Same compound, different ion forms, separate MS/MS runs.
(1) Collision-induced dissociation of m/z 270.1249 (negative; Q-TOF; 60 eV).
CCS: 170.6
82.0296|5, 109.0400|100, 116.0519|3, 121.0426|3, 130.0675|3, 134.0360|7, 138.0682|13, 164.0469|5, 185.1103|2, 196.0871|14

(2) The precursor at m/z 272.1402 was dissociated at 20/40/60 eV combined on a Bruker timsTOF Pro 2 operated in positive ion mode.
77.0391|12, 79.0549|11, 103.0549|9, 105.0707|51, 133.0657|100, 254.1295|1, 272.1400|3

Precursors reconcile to 271.1322 from 270.1249 as [M-H]-, 271.1329 from 272.1402 as [M+H]+.
1. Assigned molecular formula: C15H17N3O2
2. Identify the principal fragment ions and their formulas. from the [M-H]- precursor, 164.0469 C7H6N3O2-; 138.0682 C6H8N3O-; 134.0360 C6H4N3O-; 109.0400 C5H5N2O-
3. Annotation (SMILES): c1(CNC(=O)c2c(C)cccc2C)nc(C)cc(=O)[nH]1
